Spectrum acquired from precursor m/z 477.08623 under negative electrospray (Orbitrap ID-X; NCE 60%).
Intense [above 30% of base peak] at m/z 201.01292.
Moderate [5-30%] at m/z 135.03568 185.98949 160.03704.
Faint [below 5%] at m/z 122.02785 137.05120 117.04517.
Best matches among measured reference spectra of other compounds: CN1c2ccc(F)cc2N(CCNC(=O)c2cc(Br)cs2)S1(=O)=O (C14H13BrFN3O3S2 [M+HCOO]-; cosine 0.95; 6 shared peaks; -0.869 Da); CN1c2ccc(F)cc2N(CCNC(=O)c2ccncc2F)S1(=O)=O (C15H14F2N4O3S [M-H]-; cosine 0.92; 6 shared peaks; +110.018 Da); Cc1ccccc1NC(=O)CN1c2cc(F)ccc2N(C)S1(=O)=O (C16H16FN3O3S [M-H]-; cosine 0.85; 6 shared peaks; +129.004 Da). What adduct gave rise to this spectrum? [M+HCOO]-. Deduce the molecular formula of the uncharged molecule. C17H16F4N4O3S. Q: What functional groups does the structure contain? aniline nitrogen; sulfonamide; urea; benzene ring; trifluoromethyl; aryl fluoride. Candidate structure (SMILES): CN1c2ccc(F)cc2N(CCNC(=O)Nc2ccccc2C(F)(F)F)S1(=O)=O.
